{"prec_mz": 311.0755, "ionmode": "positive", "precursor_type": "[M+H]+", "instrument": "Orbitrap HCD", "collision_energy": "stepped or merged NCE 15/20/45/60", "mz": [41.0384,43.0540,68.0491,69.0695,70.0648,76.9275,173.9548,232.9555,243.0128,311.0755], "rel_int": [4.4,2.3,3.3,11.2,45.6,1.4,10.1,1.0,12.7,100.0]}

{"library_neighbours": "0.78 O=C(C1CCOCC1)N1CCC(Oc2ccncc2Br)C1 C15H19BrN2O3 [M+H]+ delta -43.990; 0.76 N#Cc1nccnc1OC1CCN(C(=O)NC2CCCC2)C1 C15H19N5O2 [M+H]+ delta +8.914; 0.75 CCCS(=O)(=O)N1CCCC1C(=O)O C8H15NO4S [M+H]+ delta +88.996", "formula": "C14H19BrN2O", "rdbe": "6", "groups": "tertiary amine, pyridine, pyrrolidine, aryl bromide", "smiles": "Brc1cnccc1OC1CCN(C2CCCC2)C1"}
